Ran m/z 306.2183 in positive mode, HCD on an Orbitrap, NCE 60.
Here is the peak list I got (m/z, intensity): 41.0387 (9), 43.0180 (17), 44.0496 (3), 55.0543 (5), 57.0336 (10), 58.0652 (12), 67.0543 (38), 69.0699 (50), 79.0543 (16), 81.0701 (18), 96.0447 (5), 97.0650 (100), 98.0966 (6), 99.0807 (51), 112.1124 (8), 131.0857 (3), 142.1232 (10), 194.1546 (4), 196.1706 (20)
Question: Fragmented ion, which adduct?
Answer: [M+H]+
Question: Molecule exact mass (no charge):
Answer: 305.2103
Question: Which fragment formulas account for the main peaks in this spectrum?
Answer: 99.0807 C6H11O+, 97.0650 C6H9O+, 69.0699 C5H9+
Question: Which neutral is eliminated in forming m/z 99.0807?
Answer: C11H17N3O
Question: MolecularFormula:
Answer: C17H27N3O2
Question: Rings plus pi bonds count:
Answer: 6
Question: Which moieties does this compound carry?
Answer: tertiary amine, piperidine, pyrimidine
Question: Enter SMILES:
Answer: Cc1cnc(OCC2CCCN(CC3CCOCC3)C2)nc1
